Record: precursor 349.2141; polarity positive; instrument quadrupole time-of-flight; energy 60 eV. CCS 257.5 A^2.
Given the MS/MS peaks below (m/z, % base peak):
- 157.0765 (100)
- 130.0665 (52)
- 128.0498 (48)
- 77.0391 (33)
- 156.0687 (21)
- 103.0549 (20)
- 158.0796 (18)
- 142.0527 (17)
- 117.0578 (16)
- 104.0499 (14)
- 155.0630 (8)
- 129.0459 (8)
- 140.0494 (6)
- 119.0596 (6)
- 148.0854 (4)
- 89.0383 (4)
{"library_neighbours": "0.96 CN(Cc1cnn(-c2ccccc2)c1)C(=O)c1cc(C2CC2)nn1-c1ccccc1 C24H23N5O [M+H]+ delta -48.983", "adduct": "[M+H]+", "neutral_mass": "348.2062", "candidate_formulas": "C20H24N6 (+1.7 ppm), C14H26F2N6O2 (-4.9 ppm), C19H28N2O4 (+5.5 ppm), C11H27F3N6O3 (-8.2 ppm); 32 CHNOPSFCl formulas within 10 ppm", "formula": "C20H24N6", "smiles": "Cc1ccc(N2CCCC(NCc3cnn(-c4ccccc4)c3)C2)nn1"}
